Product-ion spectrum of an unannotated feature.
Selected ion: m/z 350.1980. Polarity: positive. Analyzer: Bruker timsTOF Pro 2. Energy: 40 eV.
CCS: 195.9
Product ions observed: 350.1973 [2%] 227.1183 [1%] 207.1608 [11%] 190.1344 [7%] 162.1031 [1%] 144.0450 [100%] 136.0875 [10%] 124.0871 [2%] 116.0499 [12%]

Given [M+H]+, one obtains M = 350.1980 - 1.0073 = 349.1907 Da.
We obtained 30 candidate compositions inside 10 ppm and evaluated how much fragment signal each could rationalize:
C20H23N5O +1.3 ppm, 100%
C17H24FN5O2 -1.9 ppm, 100%
C18H28N3O2P -3.4 ppm, 100%
Fragment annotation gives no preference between C20H23N5O and C17H24FN5O2; C20H23N5O is the formula (+1.3 ppm, RDBE 12).
Fragment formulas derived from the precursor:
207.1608 C11H19N4+, loss of C9H5NO
190.1344 C11H16N3+, loss of C9H8N2O
144.0450 C9H6NO+, loss of C11H18N4
136.0875 C7H10N3+, loss of C13H14N2O
116.0499 C8H6N+, loss of C12H18N4O
In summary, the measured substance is Cc1cc(N2CCC(NC(=O)c3ccc4cc[nH]c4c3)CC2)nc(C)n1, of composition C20H23N5O.
